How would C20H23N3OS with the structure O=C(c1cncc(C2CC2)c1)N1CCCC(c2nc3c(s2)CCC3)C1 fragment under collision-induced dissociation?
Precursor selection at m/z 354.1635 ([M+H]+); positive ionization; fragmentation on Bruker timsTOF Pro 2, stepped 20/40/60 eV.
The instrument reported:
strong: 354.1653. medium: 146.0609 / 118.0659 / 192.0849 / 117.0582 / 91.0552. weak: 177.0614.
Ion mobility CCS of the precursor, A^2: 188.8
